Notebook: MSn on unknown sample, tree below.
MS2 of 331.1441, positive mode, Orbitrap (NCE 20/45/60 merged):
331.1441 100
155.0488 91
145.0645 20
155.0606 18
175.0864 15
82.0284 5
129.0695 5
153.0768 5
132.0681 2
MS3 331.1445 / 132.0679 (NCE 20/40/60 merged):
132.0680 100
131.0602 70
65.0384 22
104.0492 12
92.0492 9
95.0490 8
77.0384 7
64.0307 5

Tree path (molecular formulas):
C21H19N2O2+, minus C13H11O2 gives C8H8N2+
ADDUCT	[M+H]+
FORMULA	C21H18N2O2
SMILES	CN1C(=O)CCc2cc(NC(=O)c3cccc4ccccc34)ccc21
